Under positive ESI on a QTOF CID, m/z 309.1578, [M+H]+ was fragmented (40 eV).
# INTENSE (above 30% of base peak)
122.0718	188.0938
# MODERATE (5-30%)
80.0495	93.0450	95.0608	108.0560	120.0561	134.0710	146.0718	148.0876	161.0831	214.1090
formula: C15H16N8
smiles: C1CN(c2cncc(-n3cccn3)n2)CCN1c1ncccn1
